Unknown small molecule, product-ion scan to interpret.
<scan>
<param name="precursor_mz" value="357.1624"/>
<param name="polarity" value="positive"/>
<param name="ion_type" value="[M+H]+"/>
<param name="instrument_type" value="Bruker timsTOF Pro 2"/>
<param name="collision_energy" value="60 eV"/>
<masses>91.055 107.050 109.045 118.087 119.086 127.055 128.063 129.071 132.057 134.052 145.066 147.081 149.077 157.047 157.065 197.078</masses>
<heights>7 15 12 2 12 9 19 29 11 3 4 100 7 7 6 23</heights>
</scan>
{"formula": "C17H22F2N2O4", "smiles": "O=C(NCC1(CO)COC1)NC1CCCc2cc(OC(F)F)ccc21"}
